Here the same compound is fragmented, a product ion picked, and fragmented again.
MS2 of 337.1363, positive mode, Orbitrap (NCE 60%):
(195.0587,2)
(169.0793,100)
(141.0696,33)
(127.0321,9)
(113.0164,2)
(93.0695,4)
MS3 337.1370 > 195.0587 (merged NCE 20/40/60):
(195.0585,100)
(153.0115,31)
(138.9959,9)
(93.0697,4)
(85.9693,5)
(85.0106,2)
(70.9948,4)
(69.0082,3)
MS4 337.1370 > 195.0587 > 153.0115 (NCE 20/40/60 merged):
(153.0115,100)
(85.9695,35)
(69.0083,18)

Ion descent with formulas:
C20H21N2OS+ -(C11H10)-> C9H11N2OS+ -(C3H6)-> C6H5N2OS+
adduct: [M+H]+
formula: C20H20N2OS
smiles: c1(NC(=O)Cc2cccc3ccccc23)nc2c(s1)CC(C)CC2
